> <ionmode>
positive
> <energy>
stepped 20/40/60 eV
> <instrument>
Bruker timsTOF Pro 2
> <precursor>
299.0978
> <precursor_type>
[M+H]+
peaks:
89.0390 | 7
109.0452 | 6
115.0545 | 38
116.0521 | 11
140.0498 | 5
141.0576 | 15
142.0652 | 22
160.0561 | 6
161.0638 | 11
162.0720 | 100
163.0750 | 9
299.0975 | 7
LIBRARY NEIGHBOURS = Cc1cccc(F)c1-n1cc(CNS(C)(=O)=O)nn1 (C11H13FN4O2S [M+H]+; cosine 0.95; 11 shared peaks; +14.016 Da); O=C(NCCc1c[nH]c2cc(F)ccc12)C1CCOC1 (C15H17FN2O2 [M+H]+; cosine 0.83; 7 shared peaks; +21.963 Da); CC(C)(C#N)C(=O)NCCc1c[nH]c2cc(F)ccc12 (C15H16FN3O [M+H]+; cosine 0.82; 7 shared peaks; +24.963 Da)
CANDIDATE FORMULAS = C12H15FN4O2S (+1.8 ppm), C10H17F2N2O4P (+3.8 ppm), C19H16ClF (-6.5 ppm), C9H19FN4O2S2 (-9.5 ppm); 43 CHNOPSFCl formulas within 10 ppm
FORMULA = C12H15FN4O2S
FRAGMENTS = 109.0452 C7H6F+, 89.0390 C7H5+
DIAGNOSTIC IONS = 109.0452 = fluorobenzyl
RDBE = 7
GROUPS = sulfonamide, benzene ring, aryl fluoride
SMILES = CCS(=O)(=O)NCc1cn(-c2c(C)cccc2F)nn1
